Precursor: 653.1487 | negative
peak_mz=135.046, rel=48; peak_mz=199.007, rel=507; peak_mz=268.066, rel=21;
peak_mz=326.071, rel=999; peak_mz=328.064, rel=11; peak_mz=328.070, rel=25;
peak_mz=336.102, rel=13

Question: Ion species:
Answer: [2M-H]-
Question: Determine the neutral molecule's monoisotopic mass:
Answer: 327.0777
Question: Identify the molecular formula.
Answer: C14H17NO6S
Question: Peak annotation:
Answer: 326.071 C14H16NO6S-; 199.007 C8H7O4S-; 135.046 C8H7O2-
Question: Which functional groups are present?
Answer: carboxylic acid, sulfonamide, benzene ring
Question: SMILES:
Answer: O=C(O)CN(C1CCC1)S(=O)(=O)c1cccc2c1OCCO2
Question: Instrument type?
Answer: Bruker timsTOF Pro 2
Question: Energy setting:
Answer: 40 eV
Question: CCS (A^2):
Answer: 233.9
